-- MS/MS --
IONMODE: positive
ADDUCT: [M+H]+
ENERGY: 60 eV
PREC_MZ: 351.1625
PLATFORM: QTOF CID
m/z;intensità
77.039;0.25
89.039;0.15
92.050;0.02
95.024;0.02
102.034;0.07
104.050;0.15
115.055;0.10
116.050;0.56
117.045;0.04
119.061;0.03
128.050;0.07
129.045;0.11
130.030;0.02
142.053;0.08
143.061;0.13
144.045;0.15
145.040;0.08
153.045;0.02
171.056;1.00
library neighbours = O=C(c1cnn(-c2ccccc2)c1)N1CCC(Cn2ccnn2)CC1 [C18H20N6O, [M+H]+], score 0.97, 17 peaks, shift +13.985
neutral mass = 350.1543
formula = C20H19FN4O
fragments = 171.056 C10H7N2O+; 116.050 C8H6N+; 104.050 C7H6N+; 89.039 C7H5+; 77.039 C6H5+
diagnostic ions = 77.039 = phenyl
smiles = O=C(c1cnn(-c2ccccc2)c1)N1CCN(c2ccccc2F)CC1
